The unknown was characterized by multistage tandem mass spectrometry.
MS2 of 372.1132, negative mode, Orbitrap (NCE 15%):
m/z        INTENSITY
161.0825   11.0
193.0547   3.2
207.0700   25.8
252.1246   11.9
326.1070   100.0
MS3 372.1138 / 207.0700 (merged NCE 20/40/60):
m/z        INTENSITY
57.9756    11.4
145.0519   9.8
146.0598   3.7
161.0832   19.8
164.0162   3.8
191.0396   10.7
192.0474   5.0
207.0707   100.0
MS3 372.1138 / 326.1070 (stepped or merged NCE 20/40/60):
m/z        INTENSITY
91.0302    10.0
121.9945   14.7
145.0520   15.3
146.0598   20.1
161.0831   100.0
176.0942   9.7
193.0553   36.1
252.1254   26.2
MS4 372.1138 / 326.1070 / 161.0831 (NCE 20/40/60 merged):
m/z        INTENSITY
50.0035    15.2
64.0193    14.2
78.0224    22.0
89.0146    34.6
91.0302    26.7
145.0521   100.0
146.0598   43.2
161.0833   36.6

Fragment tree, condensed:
C17H18N5O3S-, minus C8H7NO3 gives C9H11N4S-
C17H18N5O3S-, minus CH2O2 gives C16H16N5OS-, minus C8H7NOS gives C8H9N4-
{"adduct": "[M+HCOO]-", "formula": "C16H17N5OS", "smiles": "CC(C)c1nnc2ccc(SCC(=O)Nc3ccccc3)nn12"}
